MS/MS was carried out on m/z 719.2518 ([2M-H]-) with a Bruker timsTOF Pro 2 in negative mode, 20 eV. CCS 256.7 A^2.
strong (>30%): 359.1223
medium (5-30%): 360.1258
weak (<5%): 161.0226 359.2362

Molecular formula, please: C16H19F3N2O4. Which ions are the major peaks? 359.1223 C16H18F3N2O4-.
